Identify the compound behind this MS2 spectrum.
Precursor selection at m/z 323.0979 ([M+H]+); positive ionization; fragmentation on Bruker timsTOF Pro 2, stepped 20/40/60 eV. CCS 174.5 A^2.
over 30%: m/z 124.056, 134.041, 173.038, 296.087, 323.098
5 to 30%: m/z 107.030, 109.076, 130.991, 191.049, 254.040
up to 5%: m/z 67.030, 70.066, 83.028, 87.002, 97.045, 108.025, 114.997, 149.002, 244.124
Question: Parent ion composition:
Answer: C14H16FN4O2S+
Question: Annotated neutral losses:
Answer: CHN (hydrogen cyanide) to 296.087
Question: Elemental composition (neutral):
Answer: C14H15FN4O2S
Question: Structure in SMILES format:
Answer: CC(C)n1cnc(S(=O)(=O)NC(C#N)c2ccccc2F)c1
